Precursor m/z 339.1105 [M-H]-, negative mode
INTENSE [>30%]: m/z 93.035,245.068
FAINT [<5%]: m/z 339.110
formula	C17H16N4O4
smiles	NC(=O)Cn1ccc(NC(=O)c2occc2COc2ccccc2)n1
instrument	Bruker timsTOF Pro 2
collision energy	20 eV
ccs	183.3
